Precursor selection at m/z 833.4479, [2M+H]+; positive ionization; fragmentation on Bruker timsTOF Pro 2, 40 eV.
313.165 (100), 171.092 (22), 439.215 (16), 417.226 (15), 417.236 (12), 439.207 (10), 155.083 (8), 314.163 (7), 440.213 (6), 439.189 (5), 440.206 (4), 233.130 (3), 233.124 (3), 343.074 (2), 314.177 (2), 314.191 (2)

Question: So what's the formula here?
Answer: C25H28N4O2
Question: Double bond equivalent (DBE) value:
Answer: 14
Question: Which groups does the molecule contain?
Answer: amide, lactam, benzene ring, pyrazole
Question: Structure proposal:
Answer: C(C)(c1ccccc1)N1CC(C(=O)N(C)Cc2cnn(Cc3ccccc3)c2)CC1=O
